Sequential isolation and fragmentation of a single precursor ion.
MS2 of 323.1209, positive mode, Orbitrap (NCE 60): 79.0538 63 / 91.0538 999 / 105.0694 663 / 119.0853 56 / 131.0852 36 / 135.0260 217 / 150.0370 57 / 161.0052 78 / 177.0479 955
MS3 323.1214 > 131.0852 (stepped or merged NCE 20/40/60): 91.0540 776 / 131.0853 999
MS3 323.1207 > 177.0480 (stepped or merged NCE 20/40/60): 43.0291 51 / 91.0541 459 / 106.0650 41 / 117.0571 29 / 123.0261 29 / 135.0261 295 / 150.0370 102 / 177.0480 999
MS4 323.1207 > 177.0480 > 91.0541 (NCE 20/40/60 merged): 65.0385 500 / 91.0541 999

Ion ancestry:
C19H19N2OS+ -(C9H8N2OS)-> C10H11+
C19H19N2OS+ -(C10H10O)-> C9H9N2S+ -(C2H2N2S)-> C7H7+
Q: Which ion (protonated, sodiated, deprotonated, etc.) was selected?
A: [M+H]+
Q: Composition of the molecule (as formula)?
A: C19H18N2OS
Q: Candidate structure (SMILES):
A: CC(CC=NNC(=O)c1csc2ccccc12)c1ccccc1
